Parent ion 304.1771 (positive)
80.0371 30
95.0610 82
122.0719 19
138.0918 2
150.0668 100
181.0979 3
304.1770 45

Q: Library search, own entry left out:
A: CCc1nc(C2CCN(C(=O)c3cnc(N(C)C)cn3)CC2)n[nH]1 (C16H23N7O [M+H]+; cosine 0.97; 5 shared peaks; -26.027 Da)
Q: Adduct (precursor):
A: [M+H]+
Q: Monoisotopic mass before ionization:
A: 303.1695
Q: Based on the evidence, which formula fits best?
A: C15H21N5O2
Q: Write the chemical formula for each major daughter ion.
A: 150.0668 C7H8N3O+; 122.0719 C6H8N3+; 95.0610 C5H7N2+; 80.0371 C4H4N2+
Q: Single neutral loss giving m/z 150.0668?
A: C8H14N2O
Q: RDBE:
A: 8
Q: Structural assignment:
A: CN(C)c1cnc(C(=O)N2CCC(N3CCCC3=O)C2)cn1
Q: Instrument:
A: Bruker timsTOF Pro 2
Q: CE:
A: 20/40/60 eV combined
Q: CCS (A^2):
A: 171.1
